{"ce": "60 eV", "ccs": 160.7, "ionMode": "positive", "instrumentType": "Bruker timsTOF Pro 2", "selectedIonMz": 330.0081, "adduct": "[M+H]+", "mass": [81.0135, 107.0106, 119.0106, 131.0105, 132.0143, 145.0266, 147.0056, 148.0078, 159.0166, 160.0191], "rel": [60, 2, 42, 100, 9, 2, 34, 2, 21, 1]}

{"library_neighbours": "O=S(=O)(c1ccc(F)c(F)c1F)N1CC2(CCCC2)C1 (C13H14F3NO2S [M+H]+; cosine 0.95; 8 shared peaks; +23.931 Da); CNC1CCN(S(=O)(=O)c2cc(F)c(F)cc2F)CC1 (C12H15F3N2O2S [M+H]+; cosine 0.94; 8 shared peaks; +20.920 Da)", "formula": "C10H10F3NO4S2", "fragments": "131.0105 C6H2F3+", "groups": "sulfone, sulfonamide, benzene ring, aryl fluoride", "smiles": "CS(=O)(=O)C1CN(S(=O)(=O)c2ccc(F)c(F)c2F)C1"}
